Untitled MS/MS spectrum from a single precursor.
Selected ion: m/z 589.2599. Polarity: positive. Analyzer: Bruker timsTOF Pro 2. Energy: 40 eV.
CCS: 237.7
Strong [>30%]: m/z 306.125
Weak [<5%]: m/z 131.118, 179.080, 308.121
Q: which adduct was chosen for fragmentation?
[2M+Na]+
Neutral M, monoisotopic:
283.1354
Deduce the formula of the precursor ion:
C26H42N6NaO4S2+
Product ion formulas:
306.125 C13H21N3NaO2S+
Any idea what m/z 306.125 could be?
C13H21N3NaO2S+
Composition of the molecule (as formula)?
C13H21N3O2S
From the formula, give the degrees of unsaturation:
5
What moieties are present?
amide, urea, thiophene
Structure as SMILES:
CC(C)C(=O)NCCNC(=O)NCCc1cccs1
Identify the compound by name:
2-methyl-N-[2-({[2-(thiophen-2-yl)ethyl]carbamoyl}amino)ethyl]propanamide
